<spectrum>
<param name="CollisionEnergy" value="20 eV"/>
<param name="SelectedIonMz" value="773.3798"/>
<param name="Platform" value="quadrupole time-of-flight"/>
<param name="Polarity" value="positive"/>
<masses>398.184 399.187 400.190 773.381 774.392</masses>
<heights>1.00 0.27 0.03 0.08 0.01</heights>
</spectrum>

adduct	[2M+Na]+
formula	C23H25N3O2
fragments	398.184 C23H25N3NaO2+
